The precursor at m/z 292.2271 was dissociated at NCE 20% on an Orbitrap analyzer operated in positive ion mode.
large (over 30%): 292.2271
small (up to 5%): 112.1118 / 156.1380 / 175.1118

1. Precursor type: [M+H]+
2. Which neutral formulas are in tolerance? C18H29NO2 (0.0 ppm), C11H29N7S (-2.4 ppm), C13H30ClN5 (+2.9 ppm), C15H30FNO3 (-3.9 ppm)
3. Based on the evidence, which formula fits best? C18H29NO2
4. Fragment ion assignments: 156.1380 C9H18NO+
5. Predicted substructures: alcohol; tertiary amine; benzene ring; piperidine
6. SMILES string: Cc1cc(C)c(C)c(OCC(O)CN2CCCCC2C)c1
7. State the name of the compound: 3-(2-Methyl-1-piperidyl)-1-(2,3,5-trimethylphenoxy)-2-propanol
